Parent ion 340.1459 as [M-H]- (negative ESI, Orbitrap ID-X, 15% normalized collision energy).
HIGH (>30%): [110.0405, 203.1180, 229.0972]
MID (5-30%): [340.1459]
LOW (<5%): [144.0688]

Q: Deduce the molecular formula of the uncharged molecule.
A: C19H20FN3O2
Q: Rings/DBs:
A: 11
Q: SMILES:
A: O=C(Nc1ccc2c(c1)CN(C(=O)CC)CC2)Nc1ccccc1F
